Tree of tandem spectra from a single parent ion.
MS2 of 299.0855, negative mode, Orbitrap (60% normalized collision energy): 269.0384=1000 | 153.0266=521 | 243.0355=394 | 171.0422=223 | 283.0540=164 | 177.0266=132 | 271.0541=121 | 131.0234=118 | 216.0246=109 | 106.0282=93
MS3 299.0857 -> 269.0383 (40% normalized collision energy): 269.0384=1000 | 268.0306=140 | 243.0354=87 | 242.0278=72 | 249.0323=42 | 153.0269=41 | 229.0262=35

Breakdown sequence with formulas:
C14H9F2N6- -(C2H6)-> C12H3F2N6-
Adduct	[M-H]-
Formula	C14H10F2N6
Smiles	CCn1cnc2c(Nc3cc(F)cc(F)c3)nc(C#N)nc21
Name	Cruzain-IN-1
